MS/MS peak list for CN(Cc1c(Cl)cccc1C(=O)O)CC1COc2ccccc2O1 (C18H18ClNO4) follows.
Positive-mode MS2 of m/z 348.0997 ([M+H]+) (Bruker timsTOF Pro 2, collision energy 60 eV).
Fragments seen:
**major** 77.0399 [C6H5+]	169.0059 [C8H6ClO2+]
**moderate** 89.0399 [C7H5+]	113.0162 [C6H6Cl+]	121.0293 [C7H5O2+]	125.0159 [C7H6Cl+]	134.0369	166.9904 [C8H4ClO2+]
